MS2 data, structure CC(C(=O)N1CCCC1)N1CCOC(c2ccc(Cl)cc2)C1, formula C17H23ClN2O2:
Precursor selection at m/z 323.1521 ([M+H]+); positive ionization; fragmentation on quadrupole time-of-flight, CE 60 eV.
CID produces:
tall (> 30 %) | 130.0656,125.0157,117.0630,103.0543,70.0652
medium (5–30 %) | 145.0888,144.0810
